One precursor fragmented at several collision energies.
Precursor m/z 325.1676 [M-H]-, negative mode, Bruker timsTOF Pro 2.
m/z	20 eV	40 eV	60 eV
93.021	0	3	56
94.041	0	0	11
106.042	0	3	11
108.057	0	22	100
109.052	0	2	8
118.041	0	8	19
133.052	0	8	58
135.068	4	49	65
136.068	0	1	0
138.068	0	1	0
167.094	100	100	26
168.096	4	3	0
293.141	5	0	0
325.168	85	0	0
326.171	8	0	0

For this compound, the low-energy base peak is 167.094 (C7H11N4O-) and the high-energy base peak is 108.057 (C5H6N3-).
1. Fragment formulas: 167.094 C7H11N4O-, 135.068 C6H7N4-, 133.052 C6H5N4-, 118.041 C6H4N3-, 108.057 C5H6N3-, 106.042 C5H4N3-, 94.041 C4H4N3-, 93.021 C3HN4-
2. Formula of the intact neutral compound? C18H22N4O2
3. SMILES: COC1CC(c2ncn[nH]2)N(C(=O)CCC=Cc2ccccc2)C1
